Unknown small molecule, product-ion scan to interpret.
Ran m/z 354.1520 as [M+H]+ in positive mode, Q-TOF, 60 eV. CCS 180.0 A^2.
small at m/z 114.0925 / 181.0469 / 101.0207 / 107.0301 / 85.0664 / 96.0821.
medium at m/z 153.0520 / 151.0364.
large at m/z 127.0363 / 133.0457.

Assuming [M+H]+, what neutral mass results? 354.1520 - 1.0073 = 353.1447 Da.
59 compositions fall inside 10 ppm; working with C18H21F2NO4 (+2.4 ppm; RDBE 8).
Major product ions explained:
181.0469 C10H7F2O+, loss of C8H15NO3
153.0520 C9H7F2+, loss of C9H15NO4
151.0364 C9H5F2+, loss of C9H17NO4
127.0363 C7H5F2+, loss of C11H17NO4
114.0925 C6H12NO+, loss of C12H10F2O3
Final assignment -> 3-{1-[2-(2,6-difluorophenyl)cyclopropyl]-N-[(oxolan-2-yl)methyl]formamido}propanoic acid, C18H21F2NO4, O=C(O)CCN(CC1CCCO1)C(=O)C1CC1c1c(F)cccc1F
